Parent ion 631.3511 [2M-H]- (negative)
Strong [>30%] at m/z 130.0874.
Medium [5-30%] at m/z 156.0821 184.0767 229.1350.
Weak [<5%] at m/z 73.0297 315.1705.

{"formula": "C18H24N2O3", "fragments": "229.1350 C14H17N2O-, 184.0767 C12H10NO-, 156.0821 C11H10N-, 130.0874 C6H12NO2-, 73.0297 C3H5O2-", "rdbe": "8", "smiles": "CCc1cccc2c(CC(=O)N(CC)CC(C)C(=O)O)c[nH]c12", "name": "3-[N-ethyl-2-(7-ethyl-1H-indol-3-yl)acetamido]-2-methylpropanoic acid", "instrument": "Bruker timsTOF Pro 2", "collision_energy": "60 eV", "ccs": "242.7"}
